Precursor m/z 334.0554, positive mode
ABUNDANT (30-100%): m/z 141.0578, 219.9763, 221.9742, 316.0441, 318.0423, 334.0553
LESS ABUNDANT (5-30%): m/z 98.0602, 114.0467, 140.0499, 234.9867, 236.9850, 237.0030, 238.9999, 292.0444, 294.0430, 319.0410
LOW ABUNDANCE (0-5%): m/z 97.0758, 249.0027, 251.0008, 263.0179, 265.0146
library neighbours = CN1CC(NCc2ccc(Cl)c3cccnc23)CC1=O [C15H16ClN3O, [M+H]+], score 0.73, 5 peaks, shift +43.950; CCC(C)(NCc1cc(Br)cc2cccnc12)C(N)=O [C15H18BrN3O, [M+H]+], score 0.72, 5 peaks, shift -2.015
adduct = [M+H]+
neutral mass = 333.0477
formula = C15H16BrN3O
groups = lactam, tertiary amine, benzene ring, pyridine, aryl bromide
smiles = O=C1CCN(Cc2cc(Br)cc3cccnc23)CCN1
instrument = Bruker timsTOF Pro 2
collision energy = 20/40/60 eV combined
ccs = 165.0
